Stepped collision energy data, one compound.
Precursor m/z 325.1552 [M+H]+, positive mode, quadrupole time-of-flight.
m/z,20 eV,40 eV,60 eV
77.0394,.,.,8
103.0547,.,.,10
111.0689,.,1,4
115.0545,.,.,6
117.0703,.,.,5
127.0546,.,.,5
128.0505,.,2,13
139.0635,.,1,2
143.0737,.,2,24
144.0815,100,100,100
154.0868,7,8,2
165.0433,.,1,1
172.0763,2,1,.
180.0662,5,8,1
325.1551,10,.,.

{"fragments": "144.0815 C10H10N+, 143.0737 C10H9N+, 128.0505 C9H6N+", "formula": "C19H20N2O3", "smiles": "COc1cc(NC(=O)Cc2cn(C)c3ccccc23)cc(OC)c1"}
